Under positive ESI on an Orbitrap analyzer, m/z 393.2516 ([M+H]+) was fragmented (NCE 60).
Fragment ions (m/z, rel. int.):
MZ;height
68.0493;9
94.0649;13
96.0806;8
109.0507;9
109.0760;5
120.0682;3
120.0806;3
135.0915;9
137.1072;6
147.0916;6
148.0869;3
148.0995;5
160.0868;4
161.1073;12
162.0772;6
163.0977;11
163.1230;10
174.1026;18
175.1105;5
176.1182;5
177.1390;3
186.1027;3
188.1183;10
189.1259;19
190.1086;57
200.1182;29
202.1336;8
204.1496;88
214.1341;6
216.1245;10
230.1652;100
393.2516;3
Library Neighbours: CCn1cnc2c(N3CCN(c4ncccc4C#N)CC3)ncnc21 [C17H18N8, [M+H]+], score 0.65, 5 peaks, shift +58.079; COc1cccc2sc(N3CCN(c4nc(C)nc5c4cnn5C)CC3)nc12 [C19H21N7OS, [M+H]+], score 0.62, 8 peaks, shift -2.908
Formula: C21H28N8
Fragments: 230.1652 C14H20N3+, 204.1496 C12H18N3+, 190.1086 C9H12N5+
Smiles: CCc1c(C)nc(C2CC2)nc1N1CCN(c2c(C)c(C)nc3ncnn23)CC1
